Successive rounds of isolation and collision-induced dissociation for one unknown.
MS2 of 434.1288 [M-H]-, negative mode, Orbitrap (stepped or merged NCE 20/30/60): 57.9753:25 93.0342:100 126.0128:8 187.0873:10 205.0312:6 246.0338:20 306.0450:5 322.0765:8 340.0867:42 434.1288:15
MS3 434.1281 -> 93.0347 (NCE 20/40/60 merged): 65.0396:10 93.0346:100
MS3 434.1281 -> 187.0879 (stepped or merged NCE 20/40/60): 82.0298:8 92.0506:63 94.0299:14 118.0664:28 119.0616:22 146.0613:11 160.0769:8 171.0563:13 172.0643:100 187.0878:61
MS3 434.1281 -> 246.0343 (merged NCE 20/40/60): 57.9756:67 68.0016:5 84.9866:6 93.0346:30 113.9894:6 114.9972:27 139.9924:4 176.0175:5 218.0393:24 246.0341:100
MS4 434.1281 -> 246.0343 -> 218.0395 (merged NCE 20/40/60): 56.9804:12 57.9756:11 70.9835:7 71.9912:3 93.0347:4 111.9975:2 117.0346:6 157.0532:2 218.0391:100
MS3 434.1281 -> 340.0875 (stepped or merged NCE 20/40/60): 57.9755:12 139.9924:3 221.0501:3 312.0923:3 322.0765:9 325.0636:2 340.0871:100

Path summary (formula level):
C22H20N5O3S- -(C16H15N5O2S)-> C6H5O-
C22H20N5O3S- -(C11H9N3O2S)-> C11H11N2O-
C22H20N5O3S- -(C11H12N2O)-> C11H8N3O2S- -(CO)-> C10H8N3OS-
C22H20N5O3S- -(C6H6O)-> C16H14N5O2S-
Anyone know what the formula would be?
C22H21N5O3S
2D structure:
Cc1c(C(=O)CSc2n[nH]c(COc3ccccc3)n2)c(=O)n(-c2ccccc2)n1C
